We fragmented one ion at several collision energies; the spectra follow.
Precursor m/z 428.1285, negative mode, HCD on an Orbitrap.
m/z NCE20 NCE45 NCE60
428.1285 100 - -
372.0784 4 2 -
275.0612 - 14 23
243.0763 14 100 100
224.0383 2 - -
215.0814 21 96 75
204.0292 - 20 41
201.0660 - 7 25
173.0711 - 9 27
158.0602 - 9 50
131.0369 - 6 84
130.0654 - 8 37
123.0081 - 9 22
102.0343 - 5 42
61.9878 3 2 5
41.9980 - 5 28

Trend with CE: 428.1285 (C21H22N3O5S-) dominant early, 243.0763 (C13H11N2O3-) dominant late.
Adduct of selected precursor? [M-H]-. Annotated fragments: 243.0763 C13H11N2O3-, 215.0814 C12H11N2O2-, 201.0660 C11H9N2O2-, 173.0711 C10H9N2O-, 102.0343 C7H4N-, 41.9980 CNO-. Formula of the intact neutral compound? C21H23N3O5S. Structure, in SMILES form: COc1ccc(-c2c(C)noc2NC(C)=O)cc1S(=O)(=O)N(C)c1ccc(C)cc1. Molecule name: N-(4-{4-METHOXY-3-[METHYL(4-METHYLPHENYL)SULFAMOYL]PHENYL}-3-METHYL-1,2-OXAZOL-5-YL)ACETAMIDE.
